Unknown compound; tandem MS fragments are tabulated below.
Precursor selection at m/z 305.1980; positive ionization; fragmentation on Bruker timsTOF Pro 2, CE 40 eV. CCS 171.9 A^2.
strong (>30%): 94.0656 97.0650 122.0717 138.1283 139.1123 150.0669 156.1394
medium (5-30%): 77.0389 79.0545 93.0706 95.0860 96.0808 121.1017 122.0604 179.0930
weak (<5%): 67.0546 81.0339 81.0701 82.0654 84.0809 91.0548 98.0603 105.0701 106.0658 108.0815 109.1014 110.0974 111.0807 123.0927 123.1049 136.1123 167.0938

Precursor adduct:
[M+H]+
Chemical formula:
C16H24N4O2
Structure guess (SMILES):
CC1(C)CN(C(=O)C2CCCc3[nH]nnc32)C1C1CCCO1
